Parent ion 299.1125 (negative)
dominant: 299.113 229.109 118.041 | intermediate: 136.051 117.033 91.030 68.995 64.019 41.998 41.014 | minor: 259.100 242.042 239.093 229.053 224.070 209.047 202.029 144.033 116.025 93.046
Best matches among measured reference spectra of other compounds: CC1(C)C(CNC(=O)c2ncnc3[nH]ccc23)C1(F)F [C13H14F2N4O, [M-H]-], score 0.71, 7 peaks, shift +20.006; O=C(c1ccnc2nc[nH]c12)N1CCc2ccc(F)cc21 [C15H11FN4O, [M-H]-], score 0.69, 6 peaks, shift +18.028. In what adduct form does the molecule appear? [M-H]-. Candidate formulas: C13H15F3N4O (-0.1 ppm), C9H21ClN4O5 (-0.9 ppm), C16H14F2N4 (+3.7 ppm), C12H19F3O5 (+4.4 ppm); 20 CHNOPSFCl formulas within 5 ppm. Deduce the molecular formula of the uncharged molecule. C13H15F3N4O. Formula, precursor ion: C13H14F3N4O-. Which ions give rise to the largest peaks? 229.109 C12H13N4O-; 118.041 C6H4N3-; 41.998 CNO-. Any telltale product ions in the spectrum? 41.998 = cyanate. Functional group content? amide, pyridine, pyrazole, trifluoromethyl. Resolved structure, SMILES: c1cnc2[nH]ncc2c1C(=O)NC(C(C)(C)C)C(F)(F)F. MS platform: Orbitrap ID-X, MSn scans merged into one pseudo-MS2. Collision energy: NCE 20/40/45/60 merged.
